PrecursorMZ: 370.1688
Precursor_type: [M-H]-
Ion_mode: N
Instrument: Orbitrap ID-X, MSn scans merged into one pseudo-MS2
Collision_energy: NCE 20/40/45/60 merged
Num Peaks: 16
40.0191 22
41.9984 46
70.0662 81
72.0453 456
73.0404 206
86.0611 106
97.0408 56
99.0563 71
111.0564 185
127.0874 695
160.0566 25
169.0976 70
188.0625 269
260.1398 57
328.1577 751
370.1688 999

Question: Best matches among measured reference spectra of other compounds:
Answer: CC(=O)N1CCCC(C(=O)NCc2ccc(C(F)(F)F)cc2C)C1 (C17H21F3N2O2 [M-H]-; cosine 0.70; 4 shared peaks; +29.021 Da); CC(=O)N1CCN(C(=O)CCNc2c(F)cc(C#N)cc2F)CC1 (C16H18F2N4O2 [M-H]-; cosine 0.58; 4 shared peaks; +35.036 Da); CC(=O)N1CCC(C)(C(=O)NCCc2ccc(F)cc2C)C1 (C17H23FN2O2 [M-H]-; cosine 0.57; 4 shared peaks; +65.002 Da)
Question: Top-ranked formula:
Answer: C19H22FN5O2
Question: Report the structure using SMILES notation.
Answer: CC(=O)NCC(=O)NC1CCN(c2ccc(-c3cccc(F)c3)nn2)CC1
